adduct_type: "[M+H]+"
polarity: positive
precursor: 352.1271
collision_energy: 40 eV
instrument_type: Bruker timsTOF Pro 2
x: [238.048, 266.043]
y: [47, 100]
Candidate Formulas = C13H22ClN3O6 (+0.3 ppm), C17H16F3N3O2 (+1.0 ppm), C11H22Cl2F3N5 (-1.7 ppm), C16H22N3O2PS (+7.9 ppm); 77 CHNOPSFCl formulas within 10 ppm
Formula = C17H16F3N3O2
Smiles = C1(N)CCN(C(=O)c2ccc(Oc3ccc(C(F)(F)F)cn3)cc2)C1
